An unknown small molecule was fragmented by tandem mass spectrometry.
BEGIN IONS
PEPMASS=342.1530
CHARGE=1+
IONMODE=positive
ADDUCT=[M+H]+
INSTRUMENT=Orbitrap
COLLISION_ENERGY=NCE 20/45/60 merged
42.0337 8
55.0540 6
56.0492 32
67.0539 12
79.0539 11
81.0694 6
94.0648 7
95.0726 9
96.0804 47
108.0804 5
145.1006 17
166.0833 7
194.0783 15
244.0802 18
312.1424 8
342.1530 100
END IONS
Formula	C15H18F3N5O
Smiles	Cc1c(N2CCC3(CCO3)CC2)nn2c(C(F)(F)F)nnc2c1C
